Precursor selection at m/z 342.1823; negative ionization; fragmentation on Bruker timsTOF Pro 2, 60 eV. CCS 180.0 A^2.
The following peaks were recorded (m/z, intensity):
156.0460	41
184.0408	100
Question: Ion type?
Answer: [M-H]-
Question: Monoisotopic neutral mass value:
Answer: 343.1896
Question: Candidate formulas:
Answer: C19H25N3O3 (0.0 ppm), C17H27F2N3S (+0.6 ppm), C12H31ClN5O2P (-2.4 ppm), C13H26N7O2P (+3.0 ppm), C12H22FN9O2 (+4.5 ppm); 38 CHNOPSFCl formulas within 10 ppm
Question: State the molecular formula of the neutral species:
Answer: C19H25N3O3
Question: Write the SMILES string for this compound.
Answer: COC1CC(CN(C)C(=O)Cc2cc3ccccc3[nH]c2=O)N(C)C1
